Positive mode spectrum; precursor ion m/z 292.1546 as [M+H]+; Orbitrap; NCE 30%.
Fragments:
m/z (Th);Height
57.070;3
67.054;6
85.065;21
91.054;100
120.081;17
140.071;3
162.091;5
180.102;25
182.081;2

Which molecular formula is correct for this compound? C16H21NO4. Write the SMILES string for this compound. O=C(O)CCN(Cc1ccccc1)C(=O)C1CCOCC1.
